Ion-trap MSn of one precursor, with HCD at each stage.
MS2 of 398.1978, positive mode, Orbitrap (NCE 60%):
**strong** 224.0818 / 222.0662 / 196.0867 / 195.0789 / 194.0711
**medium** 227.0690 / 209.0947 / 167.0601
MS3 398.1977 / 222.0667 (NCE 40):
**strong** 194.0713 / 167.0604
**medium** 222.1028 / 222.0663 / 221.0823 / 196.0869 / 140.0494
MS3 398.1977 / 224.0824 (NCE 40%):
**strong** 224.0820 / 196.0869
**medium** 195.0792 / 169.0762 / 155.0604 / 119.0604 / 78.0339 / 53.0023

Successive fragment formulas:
C24H24N5O+, minus C11H16N2 gives C13H8N3O+
C24H24N5O+, minus C11H14N2 gives C13H10N3O+
1. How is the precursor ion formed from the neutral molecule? [M+H]+
2. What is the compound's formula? C24H23N5O
3. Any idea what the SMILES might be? c1(N2CCN(C(=O)c3ccc(-n4cnc5ccccc54)nc3)CC2)ccccc1C
